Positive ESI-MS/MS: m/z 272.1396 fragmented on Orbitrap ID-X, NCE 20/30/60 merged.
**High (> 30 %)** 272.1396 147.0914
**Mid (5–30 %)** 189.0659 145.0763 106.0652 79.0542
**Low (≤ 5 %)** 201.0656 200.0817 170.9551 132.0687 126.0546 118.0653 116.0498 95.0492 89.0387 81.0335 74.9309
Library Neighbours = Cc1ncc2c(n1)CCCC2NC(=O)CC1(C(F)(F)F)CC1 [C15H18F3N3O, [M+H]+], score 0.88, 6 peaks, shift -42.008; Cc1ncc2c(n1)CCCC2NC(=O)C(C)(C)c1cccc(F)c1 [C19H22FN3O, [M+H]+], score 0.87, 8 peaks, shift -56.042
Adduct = [M+H]+
Formula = C15H17N3O2
Smiles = Cc1ncc2c(n1)CCCC2NC(=O)Cc1ccco1
